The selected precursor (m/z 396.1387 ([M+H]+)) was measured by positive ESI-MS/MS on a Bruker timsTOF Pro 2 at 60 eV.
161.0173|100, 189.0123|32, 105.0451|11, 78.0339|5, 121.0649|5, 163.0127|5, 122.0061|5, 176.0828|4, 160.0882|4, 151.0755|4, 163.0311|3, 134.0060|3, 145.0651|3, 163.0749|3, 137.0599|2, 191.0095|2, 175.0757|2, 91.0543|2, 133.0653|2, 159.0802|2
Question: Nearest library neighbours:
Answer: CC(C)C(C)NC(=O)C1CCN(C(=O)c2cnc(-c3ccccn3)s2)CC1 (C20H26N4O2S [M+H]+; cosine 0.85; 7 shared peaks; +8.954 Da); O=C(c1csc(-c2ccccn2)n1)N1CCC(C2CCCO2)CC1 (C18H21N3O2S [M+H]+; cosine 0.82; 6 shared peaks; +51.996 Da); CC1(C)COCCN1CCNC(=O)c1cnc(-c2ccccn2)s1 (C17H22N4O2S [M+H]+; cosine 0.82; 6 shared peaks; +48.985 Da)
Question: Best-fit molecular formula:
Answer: C21H21N3O3S
Question: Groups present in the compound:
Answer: amide, methoxy, benzene ring, pyridine, pyrrolidine, thiazole
Question: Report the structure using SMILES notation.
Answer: COc1cc(OC)cc(C2CCN(C(=O)c3cnc(-c4ccccn4)s3)C2)c1
